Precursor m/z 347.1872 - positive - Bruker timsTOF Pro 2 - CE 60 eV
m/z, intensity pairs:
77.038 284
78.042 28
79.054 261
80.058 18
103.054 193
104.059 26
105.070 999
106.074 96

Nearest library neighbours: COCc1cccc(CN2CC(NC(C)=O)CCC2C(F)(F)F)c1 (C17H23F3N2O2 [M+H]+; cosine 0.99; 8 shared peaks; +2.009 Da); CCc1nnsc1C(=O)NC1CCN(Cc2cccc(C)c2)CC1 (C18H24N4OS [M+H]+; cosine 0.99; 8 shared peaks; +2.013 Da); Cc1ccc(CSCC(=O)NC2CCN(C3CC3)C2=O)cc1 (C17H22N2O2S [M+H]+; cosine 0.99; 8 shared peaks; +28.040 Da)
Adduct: [M+H]+
Which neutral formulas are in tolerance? C13H24ClFN8 (+0.8 ppm), C21H22N4O (+1.6 ppm), C13H26F4N4S (-4.4 ppm); 45 CHNOPSFCl formulas within 10 ppm
What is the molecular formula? C21H22N4O
Notable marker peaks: 77.038 = phenyl
RDBE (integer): 13
Which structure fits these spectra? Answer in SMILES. CCCCc1nc2c3ccccc3n(Cc3cccc(C)c3)c(=O)n2n1
